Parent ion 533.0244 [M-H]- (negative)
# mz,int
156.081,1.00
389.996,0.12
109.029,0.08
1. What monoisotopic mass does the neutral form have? 534.0316
2. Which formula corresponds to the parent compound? C25H18Cl3FN2O4
3. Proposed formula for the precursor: C25H17Cl3FN2O4-
4. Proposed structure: Cc1cn(C(=O)c2c(-c3c(Cl)cc(Cl)cc3Cl)noc2C(C)(C)F)c2cccc(C=CC(=O)O)c12
5. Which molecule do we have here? Safusidenib
6. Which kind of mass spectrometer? Orbitrap ID-X
7. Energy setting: NCE 60
